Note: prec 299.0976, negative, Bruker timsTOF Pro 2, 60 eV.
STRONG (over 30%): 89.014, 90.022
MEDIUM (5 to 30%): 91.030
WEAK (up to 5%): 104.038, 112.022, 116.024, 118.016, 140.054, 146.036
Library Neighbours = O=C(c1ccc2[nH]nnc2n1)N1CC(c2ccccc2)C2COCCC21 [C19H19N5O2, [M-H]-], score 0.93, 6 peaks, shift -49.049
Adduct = [M-H]-
Formula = C15H16N4OS
Smiles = Cc1nc2c(s1)C(N(C)C(=O)c1ccc(C#N)[nH]1)CCC2
